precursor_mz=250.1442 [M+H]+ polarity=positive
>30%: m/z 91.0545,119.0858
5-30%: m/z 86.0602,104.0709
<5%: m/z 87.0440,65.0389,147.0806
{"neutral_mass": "249.1365", "formula": "C14H19NO3", "fragments": "119.0858 C9H11+, 104.0709 C4H10NO2+, 91.0545 C7H7+, 87.0440 C4H7O2+, 86.0602 C4H8NO+", "name": "4-(2-benzylpropanamido)butanoic acid", "smiles": "CC(Cc1ccccc1)C(=O)NCCCC(=O)O", "instrument": "Bruker timsTOF Pro 2", "collision_energy": "stepped 20/40/60 eV", "ccs": "154.6"}
